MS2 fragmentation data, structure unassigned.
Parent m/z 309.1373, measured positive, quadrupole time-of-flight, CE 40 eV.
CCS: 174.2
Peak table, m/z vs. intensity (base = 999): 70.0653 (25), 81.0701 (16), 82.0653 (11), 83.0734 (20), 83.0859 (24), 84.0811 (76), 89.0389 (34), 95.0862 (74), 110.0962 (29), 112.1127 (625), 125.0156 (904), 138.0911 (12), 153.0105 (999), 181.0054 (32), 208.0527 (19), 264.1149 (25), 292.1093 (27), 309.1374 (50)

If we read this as [M+H]+, the neutral should be 309.1373 - 1.0073 = 308.1300 Da.
35 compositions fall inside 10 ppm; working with C16H21ClN2O2 (+2.8 ppm; RDBE 7).
Consistent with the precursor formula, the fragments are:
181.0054 C9H6ClO2+, loss of C7H16N2
153.0105 C8H6ClO+, loss of C8H16N2O
125.0156 C7H6Cl+, loss of C9H16N2O2; chlorobenzyl
112.1127 C7H14N+, loss of C9H8ClNO2
95.0862 C7H11+, loss of C9H11ClN2O2
89.0389 C7H5+, loss of C9H17ClN2O2
84.0811 C5H10N+, loss of C11H12ClNO2; tetrahydropyridinium (piperidine type)
In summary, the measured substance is CC(N)C1CCCN(C(=O)C2Cc3cc(Cl)ccc3O2)C1, of composition C16H21ClN2O2.
